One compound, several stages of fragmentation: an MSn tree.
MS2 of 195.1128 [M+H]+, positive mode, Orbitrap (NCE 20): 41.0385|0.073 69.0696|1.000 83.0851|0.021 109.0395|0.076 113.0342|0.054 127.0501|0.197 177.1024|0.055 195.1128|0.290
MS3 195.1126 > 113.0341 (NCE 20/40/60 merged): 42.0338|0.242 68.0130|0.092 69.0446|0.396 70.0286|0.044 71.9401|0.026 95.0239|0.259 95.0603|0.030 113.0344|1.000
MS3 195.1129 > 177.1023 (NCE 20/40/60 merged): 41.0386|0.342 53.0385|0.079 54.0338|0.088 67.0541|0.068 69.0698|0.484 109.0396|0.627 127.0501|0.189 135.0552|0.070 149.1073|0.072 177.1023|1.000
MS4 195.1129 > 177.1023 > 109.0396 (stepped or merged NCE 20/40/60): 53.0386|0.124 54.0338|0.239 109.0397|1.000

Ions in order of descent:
C10H15N2O2+ -(C6H10)-> C4H5N2O2+
C10H15N2O2+ -(H2O)-> C10H13N2O+ -(C5H8)-> C5H5N2O+
Formula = C10H14N2O2
Smiles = Cc1cc(C(=O)O)nn1C(C)C1CC1
